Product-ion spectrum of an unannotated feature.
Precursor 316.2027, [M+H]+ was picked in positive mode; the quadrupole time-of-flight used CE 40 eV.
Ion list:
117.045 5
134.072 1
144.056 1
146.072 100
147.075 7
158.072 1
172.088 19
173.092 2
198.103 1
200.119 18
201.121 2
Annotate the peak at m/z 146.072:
C8H8N3+
Lost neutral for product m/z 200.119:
C6H12O2
Q: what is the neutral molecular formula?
C18H25N3O2
Annotated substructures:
aniline nitrogen, nitrile, pyridine, piperidine
Proposed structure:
Cc1ccc(N2CCC(OCC3CCCCO3)CC2)nc1C#N
